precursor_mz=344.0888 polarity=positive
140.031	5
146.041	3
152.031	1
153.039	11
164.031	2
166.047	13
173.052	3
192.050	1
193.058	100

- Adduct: [M+H]+
- Possible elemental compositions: C14H15F2N3O3S (+3.8 ppm), C16H22ClNOS2 (-4.7 ppm), C8H18Cl2F3N5O2 (+7.5 ppm); 88 CHNOPSFCl formulas within 10 ppm
- Molecular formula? C14H15F2N3O3S
- For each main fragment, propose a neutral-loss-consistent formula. 193.058 C10H7F2N2+
- SMILES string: CN(C)C(=O)CS(=O)(=O)Cc1ccn(-c2ccc(F)cc2F)n1
- Which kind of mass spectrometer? Bruker timsTOF Pro 2
- Energy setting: 40 eV
- CCS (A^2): 170.9
